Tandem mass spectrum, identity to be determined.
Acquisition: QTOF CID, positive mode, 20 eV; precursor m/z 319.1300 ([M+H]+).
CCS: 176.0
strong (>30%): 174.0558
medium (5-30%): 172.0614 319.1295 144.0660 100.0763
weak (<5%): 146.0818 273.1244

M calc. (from [M+H]+): 319.1300 - 1.0073 = 318.1227 Da
Searched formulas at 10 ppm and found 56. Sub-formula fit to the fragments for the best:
C9H18N8O3S +1.5 ppm, 100%
C14H23FN2OS2 -2.7 ppm, 90%
C16H18N2O5 +3.6 ppm, 100%
C14H15FN6O2 -4.2 ppm, 100%
Fragment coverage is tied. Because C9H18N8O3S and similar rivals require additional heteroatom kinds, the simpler C16H18N2O5 is chosen (+3.6 ppm; RDBE 9).
Interpretation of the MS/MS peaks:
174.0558 C10H8NO2+, loss of C6H11NO3
172.0614 C7H10NO4+, loss of C9H9NO
146.0818 C6H12NO3+, loss of C10H7NO2
144.0660 C6H10NO3+, loss of C10H9NO2
100.0763 C5H10NO+, loss of C11H9NO4
Interpreted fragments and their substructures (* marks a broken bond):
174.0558 *C(=O)c1cc2cc(OC)ccc2[nH]1
172.0614 *C(=O)N1CCC(OC)(C(=O)O)C1
146.0818 *N1CCC(OC)(C(=O)O)C1
144.0660 *N1CCC(OC)(C(=O)O)C1
The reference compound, COc1ccc2[nH]c(C(=O)N3CCC(OC)(C(=O)O)C3)cc2c1, has the formula C16H18N2O5.
